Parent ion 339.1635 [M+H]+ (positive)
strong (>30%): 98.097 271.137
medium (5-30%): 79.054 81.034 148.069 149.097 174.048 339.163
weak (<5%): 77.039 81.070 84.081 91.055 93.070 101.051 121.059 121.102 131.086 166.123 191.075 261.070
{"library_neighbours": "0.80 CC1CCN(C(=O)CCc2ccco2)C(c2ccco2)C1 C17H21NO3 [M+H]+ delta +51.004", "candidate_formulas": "C16H20F2N4O2 (+2.3 ppm), C15H25ClF2N2O2 (-3.1 ppm), C11H18F4N8 (-8.4 ppm); 45 CHNOPSFCl formulas within 10 ppm", "formula": "C16H20F2N4O2", "fragments": "271.137 C12H17F2N4O+; 174.048 C6H6F2N3O+; 148.069 C5H8F2N3+; 98.097 C6H12N+; 81.034 C5H5O+", "smiles": "C1CCCC(c2ccco2)N(C(=O)Nc2cnn(CC(F)F)c2)C1", "instrument": "Bruker timsTOF Pro 2", "collision_energy": "20/40/60 eV combined", "ccs": "177.3"}
